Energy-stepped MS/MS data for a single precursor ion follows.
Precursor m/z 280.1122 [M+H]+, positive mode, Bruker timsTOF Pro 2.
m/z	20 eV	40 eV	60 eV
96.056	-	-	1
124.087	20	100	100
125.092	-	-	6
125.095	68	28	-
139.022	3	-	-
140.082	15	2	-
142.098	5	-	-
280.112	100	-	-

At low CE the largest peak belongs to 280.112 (C13H18N3O2S+); by high CE, 124.087 (C6H10N3+) is largest.
FRAGMENTS: 124.087 C6H10N3+
FORMULA: C13H17N3O2S
SMILES: CCc1nnc(CS(=O)(=O)c2ccc(C)cc2)n1C
NAME: 3-ethyl-4-methyl-5-[(4-methylbenzenesulfonyl)methyl]-4H-1,2,4-triazole
